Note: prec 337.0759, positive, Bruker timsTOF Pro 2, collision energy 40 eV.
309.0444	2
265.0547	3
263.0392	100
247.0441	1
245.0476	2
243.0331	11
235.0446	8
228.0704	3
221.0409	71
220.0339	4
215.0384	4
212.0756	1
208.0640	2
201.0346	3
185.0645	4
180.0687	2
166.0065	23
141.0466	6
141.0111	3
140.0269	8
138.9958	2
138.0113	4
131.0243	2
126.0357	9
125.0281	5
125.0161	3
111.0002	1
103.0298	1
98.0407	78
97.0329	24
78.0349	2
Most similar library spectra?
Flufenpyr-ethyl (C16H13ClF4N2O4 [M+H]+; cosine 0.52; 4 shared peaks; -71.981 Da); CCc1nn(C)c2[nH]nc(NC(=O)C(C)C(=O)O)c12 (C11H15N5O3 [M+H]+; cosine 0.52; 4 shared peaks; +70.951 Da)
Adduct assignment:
[M+H]+
Formula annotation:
C16H14ClFN2O3
Elemental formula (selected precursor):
C16H15ClFN2O3+
What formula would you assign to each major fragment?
263.0392 C13H9ClFN2O+; 235.0446 C12H9ClFN2+; 141.0466 C8H10Cl+; 126.0357 C6H5FNO+; 98.0407 C5H5FN+; 97.0329 C5H4FN+
Translate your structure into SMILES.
C(C)OC(=O)C(NC(=O)c1ccncc1F)c1ccc(Cl)cc1
